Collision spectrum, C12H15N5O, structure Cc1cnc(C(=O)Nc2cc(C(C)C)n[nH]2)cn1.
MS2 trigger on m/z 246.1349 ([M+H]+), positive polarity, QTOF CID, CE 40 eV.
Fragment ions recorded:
{"MZ": [93.045, 228.125, 66.034, 136.087, 213.101, 212.093, 186.078], "I": [1000, 389, 174, 77, 62, 55, 50], "label": ["C5H5N2+", "C12H14N5+", "", "C7H10N3+", "C11H11N5+", "C11H10N5+", "C9H8N5+"]}
